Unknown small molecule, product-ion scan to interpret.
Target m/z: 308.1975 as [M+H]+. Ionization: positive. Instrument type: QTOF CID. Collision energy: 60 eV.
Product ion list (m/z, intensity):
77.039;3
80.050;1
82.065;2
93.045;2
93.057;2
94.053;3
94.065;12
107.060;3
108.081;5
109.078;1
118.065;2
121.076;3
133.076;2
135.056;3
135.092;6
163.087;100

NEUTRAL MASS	307.1896
PRECURSOR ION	C16H26N3O3+
FRAGMENTS	163.087 C9H11N2O+, 135.092 C8H11N2+, 94.065 C6H8N+
FORMULA	C16H25N3O3
RDBE	6
GROUPS	ester, amide, methoxy, imidazole
SMILES	COC(=O)C(NC(=O)c1nc(C)n2c1CCCC2)C(C)(C)C
NAME	methyl (2S)-3,3-dimethyl-2-({3-methyl-5H,6H,7H,8H-imidazo[1,5-a]pyridin-1-yl}formamido)butanoate
